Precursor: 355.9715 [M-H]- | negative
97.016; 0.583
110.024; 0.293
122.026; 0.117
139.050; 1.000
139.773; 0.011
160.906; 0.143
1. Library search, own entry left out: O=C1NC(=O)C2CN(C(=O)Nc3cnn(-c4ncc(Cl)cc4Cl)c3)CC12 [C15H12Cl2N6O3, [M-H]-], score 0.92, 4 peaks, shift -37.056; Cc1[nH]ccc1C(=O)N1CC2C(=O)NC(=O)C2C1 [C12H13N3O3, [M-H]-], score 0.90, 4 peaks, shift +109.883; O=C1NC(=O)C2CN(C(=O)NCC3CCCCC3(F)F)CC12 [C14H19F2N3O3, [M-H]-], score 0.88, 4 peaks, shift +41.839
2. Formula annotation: C12H12BrN3O3S
3. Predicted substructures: imide, urea, pyrrolidine, thiophene, aryl bromide
4. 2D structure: O=C1NC(=O)C2CN(C(=O)NCc3sccc3Br)CC12
5. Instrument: Bruker timsTOF Pro 2
6. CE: 40 eV
7. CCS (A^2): 245.6
